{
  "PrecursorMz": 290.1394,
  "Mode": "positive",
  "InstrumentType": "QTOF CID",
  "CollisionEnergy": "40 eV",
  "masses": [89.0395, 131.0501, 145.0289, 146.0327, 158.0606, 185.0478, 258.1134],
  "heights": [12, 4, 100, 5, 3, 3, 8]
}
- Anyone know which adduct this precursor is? [M+H]+
- Write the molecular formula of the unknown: C16H19NO4
- What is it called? (2S,4R)-1-(1-benzofuran-2-carbonyl)-4-methoxy-2-(methoxymethyl)pyrrolidine
- What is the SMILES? c1cccc2cc(C(=O)N3CC(OC)CC3COC)oc12
